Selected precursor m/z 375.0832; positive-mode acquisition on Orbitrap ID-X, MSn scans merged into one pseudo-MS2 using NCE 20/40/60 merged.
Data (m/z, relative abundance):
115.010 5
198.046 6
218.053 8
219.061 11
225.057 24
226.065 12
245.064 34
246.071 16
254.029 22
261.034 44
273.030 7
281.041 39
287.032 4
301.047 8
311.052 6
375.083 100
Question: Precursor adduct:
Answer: [M+H]+
Question: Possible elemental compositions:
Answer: C15H14ClF3N4O2 (+0.5 ppm), C13H25Cl2N2O2PS (+2.1 ppm), C13H10F4N6O3 (+2.3 ppm), C11H21ClFN4O3PS (+3.9 ppm); 85 CHNOPSFCl formulas within 5 ppm
Question: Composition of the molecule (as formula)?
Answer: C15H14ClF3N4O2
Question: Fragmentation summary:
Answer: 261.034 C12H7ClFN4+, 254.029 C11H7ClF2N3+, 245.064 C12H7F2N4+
Question: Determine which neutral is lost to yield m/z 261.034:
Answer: C3H8F2O2
Question: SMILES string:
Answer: Cc1[nH]c2c(N3CCOC(CO)C3)c(C#N)c(C(F)(F)F)nc2c1Cl
